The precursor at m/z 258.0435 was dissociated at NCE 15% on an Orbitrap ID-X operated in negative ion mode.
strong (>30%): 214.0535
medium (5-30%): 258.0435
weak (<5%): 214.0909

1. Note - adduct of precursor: [M-H]-
2. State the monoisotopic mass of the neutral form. 259.0514
3. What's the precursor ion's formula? C10H12NO5S-
4. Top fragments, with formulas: 214.0535 C9H12NO3S-
5. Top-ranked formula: C10H13NO5S
6. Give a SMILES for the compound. COCCNS(=O)(=O)c1ccccc1C(=O)O
